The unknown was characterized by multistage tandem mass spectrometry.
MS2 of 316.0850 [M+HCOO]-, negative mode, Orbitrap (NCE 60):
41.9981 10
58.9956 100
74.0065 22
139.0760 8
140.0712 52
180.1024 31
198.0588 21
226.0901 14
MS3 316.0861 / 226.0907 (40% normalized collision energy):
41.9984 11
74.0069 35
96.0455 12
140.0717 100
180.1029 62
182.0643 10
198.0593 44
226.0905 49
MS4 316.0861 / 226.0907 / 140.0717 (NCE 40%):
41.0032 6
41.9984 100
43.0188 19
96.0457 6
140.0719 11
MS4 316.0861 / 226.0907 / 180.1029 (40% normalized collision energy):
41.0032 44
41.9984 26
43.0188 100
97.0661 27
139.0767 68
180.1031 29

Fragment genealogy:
C13H18NO6S-, minus C2H2O4 gives C11H16NO2S-, minus C4H6S gives C7H10NO2-
C13H18NO6S-, minus C2H2O4 gives C11H16NO2S-, minus CH2S gives C10H14NO2-
Candidate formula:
C12H17NO4S
Structure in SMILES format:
O=C(O)C1CC(NC(=O)C2CC3CCC2O3)CS1
